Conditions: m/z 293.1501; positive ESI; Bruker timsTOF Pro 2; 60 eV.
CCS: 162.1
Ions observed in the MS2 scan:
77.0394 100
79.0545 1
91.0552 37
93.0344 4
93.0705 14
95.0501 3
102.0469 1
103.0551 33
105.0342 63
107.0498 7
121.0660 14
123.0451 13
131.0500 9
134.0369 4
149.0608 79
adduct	[M+H]+
neutral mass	292.1423
precursor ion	C15H21N2O4+
fragments	149.0608 C9H9O2+; 105.0342 C7H5O+; 77.0394 C6H5+
formula	C15H20N2O4
smiles	CC1OCCN(Cc2cccc3c2OCCO3)C1C(N)=O
